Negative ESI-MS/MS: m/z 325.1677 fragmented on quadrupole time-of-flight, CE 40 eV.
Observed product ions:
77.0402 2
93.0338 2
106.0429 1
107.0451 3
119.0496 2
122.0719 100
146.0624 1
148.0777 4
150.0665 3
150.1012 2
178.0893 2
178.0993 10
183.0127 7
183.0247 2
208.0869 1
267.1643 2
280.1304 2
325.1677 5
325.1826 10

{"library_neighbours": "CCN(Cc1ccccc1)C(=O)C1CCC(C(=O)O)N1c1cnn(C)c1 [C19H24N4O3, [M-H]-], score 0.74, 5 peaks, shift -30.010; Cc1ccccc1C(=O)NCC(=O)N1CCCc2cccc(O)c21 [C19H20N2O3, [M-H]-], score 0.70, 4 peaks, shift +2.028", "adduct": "[M-H]-", "candidate_formulas": "C18H22N4O2 (+2.1 ppm), C13H28FN2O4P (-6.4 ppm), C16H21F3N4 (+9.6 ppm); 33 CHNOPSFCl formulas within 10 ppm", "formula": "C18H22N4O2", "rdbe": "10", "groups": "amide, secondary amine, benzene ring, pyrazole", "smiles": "CCn1nc(NC(=O)C2NCCOc3ccccc32)cc1C1CC1"}
